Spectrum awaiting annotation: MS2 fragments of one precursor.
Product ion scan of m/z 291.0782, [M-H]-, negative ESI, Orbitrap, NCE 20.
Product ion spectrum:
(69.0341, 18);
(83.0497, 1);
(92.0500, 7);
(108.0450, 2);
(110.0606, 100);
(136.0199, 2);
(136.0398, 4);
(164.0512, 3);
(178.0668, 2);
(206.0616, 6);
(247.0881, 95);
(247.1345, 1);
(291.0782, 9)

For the [M-H]- case the neutral comes to 291.0782 + 1.0073 = 292.0855 Da.
Accurate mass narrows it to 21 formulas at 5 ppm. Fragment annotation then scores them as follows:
C9H14ClFN6O2 +1.4 ppm, 100%
C14H13FN2O4 -1.6 ppm, 100%
C8H14FN6O3P +2.0 ppm, 100%
Tie-break: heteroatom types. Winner C14H13FN2O4 (-1.6 ppm, RDBE 9); runner-up C9H14ClFN6O2 needs more element kinds.
Main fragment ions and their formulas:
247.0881 C13H12FN2O2-, loss of carbon dioxide (CO2)
136.0398 C7H6NO2-, loss of C7H6FNO2
110.0606 C6H8NO-, loss of C8H4FNO3
92.0500 C6H6N-, loss of C8H6FNO4
Rough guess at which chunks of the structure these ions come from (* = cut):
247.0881 *c1cc(NC(=O)Cc2c(C)noc2C)ccc1F
136.0398 *C(=O)Cc1c(C)noc1C
110.0606 *Cc1c(C)noc1C
Note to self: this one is Cc1noc(C)c1CC(=O)Nc1ccc(F)c(C(=O)O)c1, C14H13FN2O4.
